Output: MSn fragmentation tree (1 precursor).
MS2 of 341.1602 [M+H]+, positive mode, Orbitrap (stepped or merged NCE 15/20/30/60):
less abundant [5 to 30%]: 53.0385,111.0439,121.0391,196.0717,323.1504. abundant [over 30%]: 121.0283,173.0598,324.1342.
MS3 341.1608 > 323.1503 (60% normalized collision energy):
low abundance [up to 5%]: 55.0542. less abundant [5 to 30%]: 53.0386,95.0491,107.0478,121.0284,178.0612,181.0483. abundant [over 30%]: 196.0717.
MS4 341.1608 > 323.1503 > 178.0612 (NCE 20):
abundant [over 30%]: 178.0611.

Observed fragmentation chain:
C18H21N4O3+ -(H2O)-> C18H19N4O2+ -(C10H11N)-> C8H8N3O2+
Empirical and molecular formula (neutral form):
C18H20N4O3
Compound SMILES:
C#CCCOc1ccc(C(=O)Nc2c(C(N)=O)n[nH]c2C(C)C)cc1
